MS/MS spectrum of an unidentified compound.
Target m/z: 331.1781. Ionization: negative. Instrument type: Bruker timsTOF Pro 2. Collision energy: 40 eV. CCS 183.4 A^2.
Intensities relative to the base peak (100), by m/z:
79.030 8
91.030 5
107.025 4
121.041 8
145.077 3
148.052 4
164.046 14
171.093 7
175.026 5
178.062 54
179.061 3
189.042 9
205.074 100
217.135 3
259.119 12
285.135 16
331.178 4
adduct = [M-H]-
neutral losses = C2H6O (ethanol) to 285.135
formula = C17H24N4O3
smiles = CCOC1CC(Nc2c(C#N)c(=O)n(C)c(=O)n2C)C12CCCC2
name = 6-({3-ethoxyspiro[3.4]octan-1-yl}amino)-1,3-dimethyl-2,4-dioxo-1,2,3,4-tetrahydropyrimidine-5-carbonitrile
